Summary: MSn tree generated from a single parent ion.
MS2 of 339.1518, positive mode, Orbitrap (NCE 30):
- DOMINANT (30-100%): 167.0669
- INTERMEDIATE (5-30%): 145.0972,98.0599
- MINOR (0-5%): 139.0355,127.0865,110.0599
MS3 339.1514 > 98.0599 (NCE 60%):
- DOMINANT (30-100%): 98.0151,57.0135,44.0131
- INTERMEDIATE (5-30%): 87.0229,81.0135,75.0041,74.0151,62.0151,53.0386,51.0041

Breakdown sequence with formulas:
C17H21F2N2O3+ -(C12H13F2NO2)-> C5H8NO+
adduct: [M+H]+
formula: C17H20F2N2O3
smiles: NC(=O)C1(O)CCN(C(=O)C2(c3ccc(F)cc3F)CCC2)CC1
